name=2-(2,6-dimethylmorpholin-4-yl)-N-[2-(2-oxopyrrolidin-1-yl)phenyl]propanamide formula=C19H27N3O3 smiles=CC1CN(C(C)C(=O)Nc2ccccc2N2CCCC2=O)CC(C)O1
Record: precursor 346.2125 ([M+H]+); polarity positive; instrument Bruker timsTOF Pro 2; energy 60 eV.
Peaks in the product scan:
+++ (above 30% of base peak): 84.0805 [C5H10N+] 142.1230 [C8H16NO+]
++ (5-30%): 96.0808 [C6H10N+] 98.0968 [C6H12N+] 114.0915 [C6H12NO+] 124.1125 [C8H14N+]
